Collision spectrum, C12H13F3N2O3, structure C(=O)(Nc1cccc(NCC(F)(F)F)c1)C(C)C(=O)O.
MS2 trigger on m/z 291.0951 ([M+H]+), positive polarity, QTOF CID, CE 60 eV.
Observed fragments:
77.040 71
78.035 13
78.047 12
91.043 25
92.051 17
93.058 13
104.050 78
105.058 50
107.030 24
108.069 71
124.056 100
127.036 68
134.040 43 C8H5FN+
154.047 27
162.053 30
174.053 28 C8H7F3N+
